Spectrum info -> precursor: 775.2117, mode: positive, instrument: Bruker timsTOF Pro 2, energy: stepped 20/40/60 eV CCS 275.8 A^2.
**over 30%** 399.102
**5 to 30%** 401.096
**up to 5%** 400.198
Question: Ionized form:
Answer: [2M+Na]+
Question: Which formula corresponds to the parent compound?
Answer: C18H21ClN4OS
